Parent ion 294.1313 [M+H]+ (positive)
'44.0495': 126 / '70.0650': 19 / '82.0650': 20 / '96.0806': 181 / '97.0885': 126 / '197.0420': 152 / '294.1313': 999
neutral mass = 293.1238
formula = C19H19NS
name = pimethixene
smiles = C1(=C2CCN(C)CC2)c2ccccc2Sc2ccccc21
instrument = Orbitrap ID-X
collision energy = NCE 20
